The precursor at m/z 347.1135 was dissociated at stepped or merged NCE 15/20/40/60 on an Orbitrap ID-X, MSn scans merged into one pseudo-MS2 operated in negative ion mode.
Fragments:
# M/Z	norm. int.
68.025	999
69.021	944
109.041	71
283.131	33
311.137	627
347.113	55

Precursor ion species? [M+Cl]-
Neutral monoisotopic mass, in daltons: 312.1447
Elemental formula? C14H16N8O
Give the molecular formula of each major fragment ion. 311.137 C14H15N8O-, 69.021 CHN4-, 68.025 C2H2N3-
Which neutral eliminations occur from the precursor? ClH (hydrogen chloride) to 311.137
What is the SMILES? C(CC(=O)Nc1ccc(Cn2cncn2)cc1)Cn1cnnn1
